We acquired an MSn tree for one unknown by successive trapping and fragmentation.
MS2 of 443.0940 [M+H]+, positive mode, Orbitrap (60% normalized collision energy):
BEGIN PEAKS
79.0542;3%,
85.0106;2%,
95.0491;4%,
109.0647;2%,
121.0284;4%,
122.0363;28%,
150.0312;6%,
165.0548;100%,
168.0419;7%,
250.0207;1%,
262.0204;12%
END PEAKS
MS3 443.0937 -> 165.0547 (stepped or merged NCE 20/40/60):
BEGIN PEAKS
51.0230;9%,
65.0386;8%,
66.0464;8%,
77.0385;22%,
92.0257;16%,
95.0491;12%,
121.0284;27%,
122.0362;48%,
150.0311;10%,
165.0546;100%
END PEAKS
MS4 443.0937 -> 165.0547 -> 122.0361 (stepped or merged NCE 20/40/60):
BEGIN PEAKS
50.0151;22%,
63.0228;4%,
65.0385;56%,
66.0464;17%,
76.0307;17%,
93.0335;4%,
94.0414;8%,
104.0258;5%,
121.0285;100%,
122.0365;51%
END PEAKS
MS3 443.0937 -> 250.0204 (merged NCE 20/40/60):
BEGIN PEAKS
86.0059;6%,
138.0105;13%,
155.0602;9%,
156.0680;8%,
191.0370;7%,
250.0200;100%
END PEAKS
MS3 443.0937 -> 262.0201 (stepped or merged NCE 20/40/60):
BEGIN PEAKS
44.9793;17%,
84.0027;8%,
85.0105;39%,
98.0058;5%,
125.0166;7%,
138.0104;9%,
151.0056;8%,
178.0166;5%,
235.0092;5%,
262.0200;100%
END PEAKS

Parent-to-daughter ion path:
C21H20ClN4O3S+ -(C12H11ClN4S)-> C9H9O3+ -(C2H3O)-> C7H6O2+
C21H20ClN4O3S+ -(C10H11NO3)-> C11H9ClN3S+
C21H20ClN4O3S+ -(C9H11NO3)-> C12H9ClN3S+
FORMULA	C21H19ClN4O3S
SMILES	COc1cccc(C(=O)NCCc2csc3nc(-c4ccc(Cl)cc4)nn23)c1OC
